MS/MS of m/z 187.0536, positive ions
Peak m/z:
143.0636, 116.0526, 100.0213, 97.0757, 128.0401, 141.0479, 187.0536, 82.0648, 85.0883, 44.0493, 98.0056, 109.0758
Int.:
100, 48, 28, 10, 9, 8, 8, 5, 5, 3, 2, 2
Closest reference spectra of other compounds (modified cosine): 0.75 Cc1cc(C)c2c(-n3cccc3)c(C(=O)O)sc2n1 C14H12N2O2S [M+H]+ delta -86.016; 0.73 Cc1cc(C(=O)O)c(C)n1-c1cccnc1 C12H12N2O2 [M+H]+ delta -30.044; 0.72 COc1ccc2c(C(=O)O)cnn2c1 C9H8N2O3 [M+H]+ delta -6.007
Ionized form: [M+H]+
Proposed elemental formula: C7H10N2O2S
Major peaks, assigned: 143.0636 C6H11N2S+; 128.0401 C5H8N2S+; 100.0213 C4H6NS+
Please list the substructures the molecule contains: carboxylic acid; tertiary amine; thiazole
Candidate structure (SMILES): CN(C)C(C(=O)O)c1cscn1
Instrument: Orbitrap ID-X
CE: NCE 20
